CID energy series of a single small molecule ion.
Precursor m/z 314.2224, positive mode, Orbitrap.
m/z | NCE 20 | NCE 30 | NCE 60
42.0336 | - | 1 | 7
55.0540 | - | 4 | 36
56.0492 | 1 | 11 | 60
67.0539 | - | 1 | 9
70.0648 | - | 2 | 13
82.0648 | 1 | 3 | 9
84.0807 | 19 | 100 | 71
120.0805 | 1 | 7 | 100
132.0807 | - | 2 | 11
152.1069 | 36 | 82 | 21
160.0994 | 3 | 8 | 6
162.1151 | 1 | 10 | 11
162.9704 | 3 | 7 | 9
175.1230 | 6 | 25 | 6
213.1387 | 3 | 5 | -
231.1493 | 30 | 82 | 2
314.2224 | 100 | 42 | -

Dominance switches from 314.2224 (C19H28N3O+) to 120.0805 (C8H10N+) across the collision energy range.
Question: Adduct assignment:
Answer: [M+H]+
Question: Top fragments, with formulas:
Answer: 231.1493 C14H19N2O+; 175.1230 C11H15N2+; 162.1151 C10H14N2+; 152.1069 C9H14NO+; 132.0807 C9H10N+; 120.0805 C8H10N+; 84.0807 C5H10N+; 70.0648 C4H8N+
Question: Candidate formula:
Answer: C19H27N3O
Question: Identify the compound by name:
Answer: 1-phenyl-4-[4-(piperidin-4-yloxy)but-2-yn-1-yl]piperazine
Question: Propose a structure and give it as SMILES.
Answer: c1ccccc1N1CCN(CC#CCOC2CCNCC2)CC1
